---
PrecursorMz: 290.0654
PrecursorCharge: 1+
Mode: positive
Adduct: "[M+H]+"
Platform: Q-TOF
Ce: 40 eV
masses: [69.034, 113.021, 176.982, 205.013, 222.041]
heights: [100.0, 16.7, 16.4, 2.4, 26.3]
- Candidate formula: C12H13F2NO3S
- What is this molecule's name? N-[2-(3,4-difluorobenzenesulfonyl)ethyl]cyclopropanecarboxamide
- Proposed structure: O=C(NCCS(=O)(=O)c1ccc(F)c(F)c1)C1CC1
